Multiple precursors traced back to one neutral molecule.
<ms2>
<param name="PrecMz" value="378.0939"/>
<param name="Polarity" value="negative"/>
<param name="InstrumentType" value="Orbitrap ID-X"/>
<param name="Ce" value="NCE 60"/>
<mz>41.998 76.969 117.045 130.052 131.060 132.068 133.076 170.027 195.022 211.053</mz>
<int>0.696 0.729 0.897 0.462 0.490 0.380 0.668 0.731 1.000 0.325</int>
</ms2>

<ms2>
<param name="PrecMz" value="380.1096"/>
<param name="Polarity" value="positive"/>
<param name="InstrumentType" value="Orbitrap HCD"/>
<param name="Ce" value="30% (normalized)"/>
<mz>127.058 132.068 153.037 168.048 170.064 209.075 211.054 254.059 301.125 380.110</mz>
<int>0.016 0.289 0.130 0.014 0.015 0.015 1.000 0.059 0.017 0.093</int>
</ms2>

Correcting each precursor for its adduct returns 379.1012 from 378.0939 as [M-H]-, 379.1023 from 380.1096 as [M+H]+.
Formula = C17H21N3O3S2
Fragments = from the [M+H]+ precursor, 254.059 C10H12N3O3S+, 211.054 C9H11N2O2S+, 153.037 C8H9OS+, 132.068 C8H8N2+
Smiles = CCCc1cc(C(=O)NN=C(C)c2ccc(NS(C)(=O)=O)cc2)cs1
